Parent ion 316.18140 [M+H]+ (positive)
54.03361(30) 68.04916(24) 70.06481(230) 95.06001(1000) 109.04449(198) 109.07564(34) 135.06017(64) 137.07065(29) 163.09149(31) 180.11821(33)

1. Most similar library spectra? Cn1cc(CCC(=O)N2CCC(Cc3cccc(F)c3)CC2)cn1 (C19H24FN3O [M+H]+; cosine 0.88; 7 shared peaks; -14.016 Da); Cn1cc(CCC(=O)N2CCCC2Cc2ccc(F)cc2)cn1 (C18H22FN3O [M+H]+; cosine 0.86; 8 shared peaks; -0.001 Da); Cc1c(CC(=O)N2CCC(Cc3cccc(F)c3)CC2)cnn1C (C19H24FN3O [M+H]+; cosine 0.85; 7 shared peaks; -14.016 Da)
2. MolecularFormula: C18H22FN3O
3. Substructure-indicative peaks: 109.04449 = fluorobenzyl, 70.06481 = pyrrolinium (proline/pyrrolidine immonium)
4. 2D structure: Cn1cc(CCC(=O)N2CCCC2Cc2cccc(F)c2)cn1
5. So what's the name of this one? 1-{2-[(3-fluorophenyl)methyl]pyrrolidin-1-yl}-3-(1-methyl-1H-pyrazol-4-yl)propan-1-one
6. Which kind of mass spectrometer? Orbitrap ID-X
7. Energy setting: NCE 60%
